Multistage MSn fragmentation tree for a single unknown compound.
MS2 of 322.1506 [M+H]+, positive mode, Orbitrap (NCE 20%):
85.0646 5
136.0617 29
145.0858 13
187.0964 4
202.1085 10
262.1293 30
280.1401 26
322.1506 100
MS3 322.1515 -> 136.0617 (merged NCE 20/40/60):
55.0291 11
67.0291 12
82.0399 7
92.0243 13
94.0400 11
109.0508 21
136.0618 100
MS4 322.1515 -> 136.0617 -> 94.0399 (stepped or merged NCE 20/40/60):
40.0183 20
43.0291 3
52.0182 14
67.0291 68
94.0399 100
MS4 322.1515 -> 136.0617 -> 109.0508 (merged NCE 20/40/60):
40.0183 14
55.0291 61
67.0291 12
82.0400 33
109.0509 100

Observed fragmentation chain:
C14H20N5O4+ -(C9H14O4)-> C5H6N5+ -(CH2N2)-> C4H4N3+
C14H20N5O4+ -(C9H14O4)-> C5H6N5+ -(CHN)-> C4H5N4+
1. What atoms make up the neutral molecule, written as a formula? C14H19N5O4
2. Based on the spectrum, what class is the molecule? Purines and purine derivatives
3. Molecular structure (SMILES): CC(=O)OCC(CCn1cnc2cnc(N)nc21)COC(C)=O
4. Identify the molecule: famciclovir
